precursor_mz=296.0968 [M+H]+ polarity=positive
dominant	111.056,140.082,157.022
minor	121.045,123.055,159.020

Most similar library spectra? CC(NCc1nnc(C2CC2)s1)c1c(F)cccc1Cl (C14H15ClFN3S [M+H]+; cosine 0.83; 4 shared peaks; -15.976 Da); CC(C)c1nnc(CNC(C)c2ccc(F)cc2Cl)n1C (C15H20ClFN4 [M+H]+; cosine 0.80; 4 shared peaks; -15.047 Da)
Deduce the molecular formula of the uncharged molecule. C14H15ClFN3O
Compute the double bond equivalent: 8
Putative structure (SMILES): CC(NCc1nnc(C2CC2)o1)c1ccc(F)cc1Cl
Instrument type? Bruker timsTOF Pro 2
Energy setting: 20/40 eV combined
CCS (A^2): 169.7
